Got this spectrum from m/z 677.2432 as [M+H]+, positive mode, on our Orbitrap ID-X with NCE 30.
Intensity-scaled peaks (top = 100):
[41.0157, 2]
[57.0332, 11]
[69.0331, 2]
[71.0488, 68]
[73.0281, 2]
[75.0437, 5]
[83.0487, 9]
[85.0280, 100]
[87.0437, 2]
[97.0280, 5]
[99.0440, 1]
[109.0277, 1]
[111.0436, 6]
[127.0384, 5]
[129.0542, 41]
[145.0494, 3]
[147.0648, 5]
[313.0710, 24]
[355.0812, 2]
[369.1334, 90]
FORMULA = C33H40O15
GROUPS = phenol, alcohol, methoxy, glycoside, benzene ring, prenyl
SMILES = COc1ccc(-c2oc3c(CC=C(C)C)c(O)cc(O)c3c(=O)c2OC2OC(C)C(O)C(O)C2OC2OC(CO)C(O)C(O)C2O)cc1
NAME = Sagittatoside A
MAIN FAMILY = Berberidaceae
